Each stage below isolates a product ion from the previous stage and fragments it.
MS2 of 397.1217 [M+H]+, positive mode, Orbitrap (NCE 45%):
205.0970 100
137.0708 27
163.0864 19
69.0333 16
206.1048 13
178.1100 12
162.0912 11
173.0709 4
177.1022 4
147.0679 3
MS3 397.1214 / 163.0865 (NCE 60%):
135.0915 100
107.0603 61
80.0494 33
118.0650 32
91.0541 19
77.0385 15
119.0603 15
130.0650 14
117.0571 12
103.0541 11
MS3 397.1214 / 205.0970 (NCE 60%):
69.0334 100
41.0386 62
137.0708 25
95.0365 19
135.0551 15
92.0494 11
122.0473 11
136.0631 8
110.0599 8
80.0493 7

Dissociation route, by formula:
C21H21N2O4S+, minus C12H10O3S gives C9H11N2O+
C21H21N2O4S+, minus C10H8O2S gives C11H13N2O2+
Formula: C21H20N2O4S. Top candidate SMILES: COc1cc(NS(=O)(=O)c2ccc3ccccc3c2)ccc1N1CCCC1=O.
